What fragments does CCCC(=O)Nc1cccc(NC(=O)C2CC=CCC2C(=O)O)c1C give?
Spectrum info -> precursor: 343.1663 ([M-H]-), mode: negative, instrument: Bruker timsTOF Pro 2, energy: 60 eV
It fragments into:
# m/z	intensité
106.0428	2.7
107.0518	6.4
121.0772	100.0
131.0605	2.1
144.0691	9.3
147.0557	35.8
157.0764	3.5
173.1084	32.2
191.1166	10.2
217.0974	3.2
Collision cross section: 189.8
